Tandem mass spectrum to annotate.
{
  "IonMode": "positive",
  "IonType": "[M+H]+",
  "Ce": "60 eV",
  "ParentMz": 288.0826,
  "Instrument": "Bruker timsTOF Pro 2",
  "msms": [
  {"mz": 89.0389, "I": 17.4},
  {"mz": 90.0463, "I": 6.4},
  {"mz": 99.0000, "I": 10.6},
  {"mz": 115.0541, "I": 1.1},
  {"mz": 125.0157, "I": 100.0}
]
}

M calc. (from [M+H]+): 288.0826 - 1.0073 = 287.0753 Da
formula_candidates=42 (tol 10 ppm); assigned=C13H18ClNO2S; error=+2.3 ppm; rdbe=5
Fragments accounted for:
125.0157 C7H6Cl+, loss of C6H13NO2S; chlorobenzyl
90.0463 C7H6+, loss of C6H13ClNO2S
89.0389 C7H5+, loss of C6H14ClNO2S
Annotated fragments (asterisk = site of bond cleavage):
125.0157 *Cc1ccc(Cl)cc1
90.0463 *Cc1ccc(*)cc1
89.0389 *Cc1ccc(*)cc1
Here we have 3-{[1-(4-chlorophenyl)propan-2-yl]amino}-1lambda6-thiolane-1,1-dione, C13H18ClNO2S, whose SMILES is CC(Cc1ccc(Cl)cc1)NC1CCS(=O)(=O)C1.
